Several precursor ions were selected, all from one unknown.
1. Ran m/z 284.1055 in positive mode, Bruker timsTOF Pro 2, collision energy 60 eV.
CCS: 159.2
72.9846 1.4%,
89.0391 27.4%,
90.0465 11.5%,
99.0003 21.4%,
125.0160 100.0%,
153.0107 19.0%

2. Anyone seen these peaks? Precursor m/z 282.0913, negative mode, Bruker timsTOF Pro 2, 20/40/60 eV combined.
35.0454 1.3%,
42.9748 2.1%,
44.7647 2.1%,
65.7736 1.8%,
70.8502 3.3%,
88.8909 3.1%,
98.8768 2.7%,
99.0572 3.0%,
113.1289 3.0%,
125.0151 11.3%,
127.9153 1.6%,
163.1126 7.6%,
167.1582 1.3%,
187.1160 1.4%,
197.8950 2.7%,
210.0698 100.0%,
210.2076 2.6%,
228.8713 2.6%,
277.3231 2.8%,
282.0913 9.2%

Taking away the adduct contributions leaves 283.0982 from 284.1055 as [M+H]+; 283.0986 from 282.0913 as [M-H]-.
1. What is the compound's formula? C14H18ClNO3
2. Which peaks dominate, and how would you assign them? from the [M+H]+ precursor, 153.0107 C8H6ClO+; 125.0160 C7H6Cl+; 90.0465 C7H6+; 89.0391 C7H5+
3. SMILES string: Cc1cccc(C(=O)N(CCC(=O)O)C(C)C)c1Cl
